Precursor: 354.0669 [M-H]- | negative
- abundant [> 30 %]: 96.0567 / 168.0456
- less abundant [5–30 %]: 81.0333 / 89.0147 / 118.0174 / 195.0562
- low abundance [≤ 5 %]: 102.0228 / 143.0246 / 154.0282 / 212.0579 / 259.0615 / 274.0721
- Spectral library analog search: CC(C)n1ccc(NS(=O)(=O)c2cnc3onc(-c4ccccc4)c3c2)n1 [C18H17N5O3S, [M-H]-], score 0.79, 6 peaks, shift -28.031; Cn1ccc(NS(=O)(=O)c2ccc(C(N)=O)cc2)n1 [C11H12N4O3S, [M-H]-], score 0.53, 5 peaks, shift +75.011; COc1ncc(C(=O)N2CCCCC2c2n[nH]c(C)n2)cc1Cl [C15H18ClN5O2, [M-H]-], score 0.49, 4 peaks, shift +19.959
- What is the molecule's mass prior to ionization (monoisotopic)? 355.0739
- Molecular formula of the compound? C16H13N5O3S
- What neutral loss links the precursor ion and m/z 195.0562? C4H5N3O2S
- Top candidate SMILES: n1ccc(NS(=O)(=O)c2cnc3onc(-c4ccccc4)c3c2)n1C
- Instrument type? Bruker timsTOF Pro 2
- Collision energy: 60 eV
- CCS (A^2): 178.2
